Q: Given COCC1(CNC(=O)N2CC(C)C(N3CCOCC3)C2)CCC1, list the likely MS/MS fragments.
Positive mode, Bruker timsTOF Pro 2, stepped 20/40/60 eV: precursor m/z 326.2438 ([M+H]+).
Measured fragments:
major (over 30%): 326.2445; 100.0759. moderate (5 to 30%): 197.1292; 171.1502; 155.0822; 84.0808; 129.1026; 154.1231; 294.2177; 81.0701. minor (up to 5%): 112.0759; 98.0604; 142.1233; 88.0757; 79.0544; 86.0596.
Collision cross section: 178.7
